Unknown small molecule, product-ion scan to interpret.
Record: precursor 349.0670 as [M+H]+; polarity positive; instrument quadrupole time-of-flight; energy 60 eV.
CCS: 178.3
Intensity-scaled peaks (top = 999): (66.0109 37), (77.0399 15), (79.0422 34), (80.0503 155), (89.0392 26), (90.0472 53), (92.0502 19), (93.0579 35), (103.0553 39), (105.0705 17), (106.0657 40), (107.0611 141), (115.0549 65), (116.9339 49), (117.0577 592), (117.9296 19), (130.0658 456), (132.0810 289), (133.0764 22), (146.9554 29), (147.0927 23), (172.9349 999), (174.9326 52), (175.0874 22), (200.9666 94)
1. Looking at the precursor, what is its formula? C15H18BrN4O+
2. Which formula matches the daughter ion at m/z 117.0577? C8H7N+
3. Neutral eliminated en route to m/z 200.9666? C9H12N2
4. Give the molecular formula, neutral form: C15H17BrN4O
5. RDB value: 9
6. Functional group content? amide, pyridine, pyrazole, aryl bromide
7. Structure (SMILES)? CCn1ncc(Br)c1C(=O)NC(c1cccnc1)C1CC1
